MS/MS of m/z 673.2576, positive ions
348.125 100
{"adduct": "[2M+Na]+", "formula": "C16H23NO4S", "fragments": "348.125 C16H23NNaO4S+", "smiles": "O=C(NCC1CCCO1)C(C)S(=O)(=O)c1ccc(C)c(C)c1", "instrument": "Bruker timsTOF Pro 2", "collision_energy": "20/40/60 eV combined", "ccs": "254.0"}
